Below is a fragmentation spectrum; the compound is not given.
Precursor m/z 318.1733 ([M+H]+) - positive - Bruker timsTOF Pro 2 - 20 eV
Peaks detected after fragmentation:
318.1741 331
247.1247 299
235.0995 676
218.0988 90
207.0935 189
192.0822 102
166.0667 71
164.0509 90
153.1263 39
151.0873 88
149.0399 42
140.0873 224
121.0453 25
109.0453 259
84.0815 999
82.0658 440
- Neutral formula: C16H20FN5O
- Top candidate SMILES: CN(Cc1ccccc1F)C(=O)c1cn(C2CCNCC2)nn1
